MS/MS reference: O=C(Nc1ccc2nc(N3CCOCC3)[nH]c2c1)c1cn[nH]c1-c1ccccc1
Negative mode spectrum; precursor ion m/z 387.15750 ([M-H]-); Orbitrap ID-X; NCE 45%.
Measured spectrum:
abundant at m/z 143.06086 213.07754.
less abundant at m/z 243.08816 225.07755 357.14648 387.15747 369.14665 217.10887 187.09830 172.07490 199.06192.
low abundance at m/z 174.03029.
